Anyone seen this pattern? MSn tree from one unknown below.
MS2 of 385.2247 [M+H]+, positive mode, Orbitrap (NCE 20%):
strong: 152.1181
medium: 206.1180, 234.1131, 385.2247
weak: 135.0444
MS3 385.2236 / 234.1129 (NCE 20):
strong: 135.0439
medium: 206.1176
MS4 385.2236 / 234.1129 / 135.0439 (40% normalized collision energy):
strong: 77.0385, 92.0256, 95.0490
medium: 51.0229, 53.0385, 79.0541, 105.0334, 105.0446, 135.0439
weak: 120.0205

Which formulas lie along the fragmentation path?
C21H29N4O3+, minus C8H13N3 gives C13H16NO3+, minus C5H9NO gives C8H7O2+
Q: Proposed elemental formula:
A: C21H28N4O3
Q: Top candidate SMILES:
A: CC(C)C(NC(=O)c1ccccc1OC)C(=O)N1CCC(c2nccn2C)C1
